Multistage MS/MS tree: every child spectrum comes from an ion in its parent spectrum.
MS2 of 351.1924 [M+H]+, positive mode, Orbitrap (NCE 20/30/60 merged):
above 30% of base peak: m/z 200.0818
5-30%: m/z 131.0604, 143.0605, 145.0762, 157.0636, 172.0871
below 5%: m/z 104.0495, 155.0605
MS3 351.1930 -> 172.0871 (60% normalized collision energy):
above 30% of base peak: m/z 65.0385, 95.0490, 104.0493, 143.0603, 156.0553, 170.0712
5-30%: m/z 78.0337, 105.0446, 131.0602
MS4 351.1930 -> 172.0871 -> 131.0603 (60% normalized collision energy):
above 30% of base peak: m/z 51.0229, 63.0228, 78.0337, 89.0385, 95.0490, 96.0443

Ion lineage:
C19H23N6O+ -(C9H13N3O)-> C10H10N3+ -(C2H3N)-> C8H7N2+
- State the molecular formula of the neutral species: C19H22N6O
- Structure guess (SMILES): Cn1ccc(Nc2ccc(C(=O)N3CCC(c4ncc[nH]4)CC3)cc2)n1
